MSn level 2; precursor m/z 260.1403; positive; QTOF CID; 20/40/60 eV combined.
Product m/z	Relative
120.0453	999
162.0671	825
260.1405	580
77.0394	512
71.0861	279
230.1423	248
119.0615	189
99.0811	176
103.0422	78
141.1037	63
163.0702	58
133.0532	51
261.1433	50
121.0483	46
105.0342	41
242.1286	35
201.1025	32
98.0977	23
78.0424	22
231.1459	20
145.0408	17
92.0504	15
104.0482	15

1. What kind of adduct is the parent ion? [M+H]+
2. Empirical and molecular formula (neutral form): C14H17N3O2
3. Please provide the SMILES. CCC(CC)C(=O)Nc1nonc1-c1ccccc1
4. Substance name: 2-ethyl-N-(4-phenyl-1,2,5-oxadiazol-3-yl)butanamide
